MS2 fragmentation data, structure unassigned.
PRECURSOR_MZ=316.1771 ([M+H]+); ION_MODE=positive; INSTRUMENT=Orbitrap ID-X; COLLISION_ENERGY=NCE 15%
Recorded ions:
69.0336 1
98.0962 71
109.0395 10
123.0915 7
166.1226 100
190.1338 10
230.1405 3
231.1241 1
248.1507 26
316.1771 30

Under [M+H]+, neutral M equals 316.1771 - 1.0073 = 315.1698 Da.
Within 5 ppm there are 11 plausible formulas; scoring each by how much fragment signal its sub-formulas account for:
C16H21N5O2 +0.9 ppm, 100%
C16H29NOS2 +2.4 ppm, 87%
C13H22FN5O3 -2.7 ppm, 87%
m/z 109.0395: C5H5N2O+ (C16H21N5O2); unassigned (C16H29NOS2).
Fragments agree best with C16H21N5O2, which has 9 rings plus double bonds and a +0.9 ppm error.
Annotated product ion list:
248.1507 C12H18N5O+, loss of C4H4O
230.1405 C12H16N5+, loss of C4H6O2
190.1338 C11H16N3+, loss of C5H6N2O2
166.1226 C10H16NO+, loss of C6H6N4O
123.0915 C7H11N2+, loss of C9H11N3O2
109.0395 C5H5N2O+, loss of C11H17N3O
98.0962 C6H12N+, loss of C10H10N4O2
Annotation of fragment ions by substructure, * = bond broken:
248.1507 *N1CCCCCC1c1noc(-c2cnn(C)c2)n1
166.1226 *C1CCCCCN1C(=O)C1CC1
98.0962 *C1CCCCCN1*
The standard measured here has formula C16H21N5O2 and structure Cn1cc(-c2nc(C3CCCCCN3C(=O)C3CC3)no2)cn1.
